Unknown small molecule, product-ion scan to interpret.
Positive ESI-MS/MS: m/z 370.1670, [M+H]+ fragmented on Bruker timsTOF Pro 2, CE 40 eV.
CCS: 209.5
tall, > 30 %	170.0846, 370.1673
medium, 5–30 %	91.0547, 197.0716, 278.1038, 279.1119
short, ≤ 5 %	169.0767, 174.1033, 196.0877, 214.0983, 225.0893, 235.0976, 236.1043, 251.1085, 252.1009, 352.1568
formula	C22H19N5O
name	N-(1-benzyl-1H-pyrazol-3-yl)-4-[(pyridin-4-yl)amino]benzamide
smiles	O=C(Nc1ccn(Cc2ccccc2)n1)c1ccc(Nc2ccncc2)cc1
